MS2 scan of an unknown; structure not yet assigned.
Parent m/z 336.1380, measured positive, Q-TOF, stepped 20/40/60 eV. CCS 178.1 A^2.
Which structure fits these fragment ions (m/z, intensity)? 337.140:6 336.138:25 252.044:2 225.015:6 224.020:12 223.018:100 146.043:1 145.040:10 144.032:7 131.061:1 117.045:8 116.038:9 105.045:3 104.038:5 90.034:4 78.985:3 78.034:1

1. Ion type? [M+H]+
2. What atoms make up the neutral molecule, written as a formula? C16H21N3O3S
3. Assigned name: 1-{3-methanesulfonylimidazo[1,5-a]pyridine-1-carbonyl}-2-(propan-2-yl)pyrrolidine
4. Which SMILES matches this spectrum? CC(C)C1CCCN1C(=O)c1nc(S(C)(=O)=O)n2ccccc12
